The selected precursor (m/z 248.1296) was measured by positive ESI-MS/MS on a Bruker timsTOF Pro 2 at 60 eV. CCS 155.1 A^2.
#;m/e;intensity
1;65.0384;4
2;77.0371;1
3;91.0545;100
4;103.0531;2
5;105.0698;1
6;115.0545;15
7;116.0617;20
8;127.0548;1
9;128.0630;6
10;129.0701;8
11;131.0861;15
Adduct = [M+H]+
Formula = C14H17NO3
Smiles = COC(=O)CNC(=O)C1CCCc2ccccc21
Name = methyl 2-[(1,2,3,4-tetrahydronaphthalen-1-yl)formamido]acetate
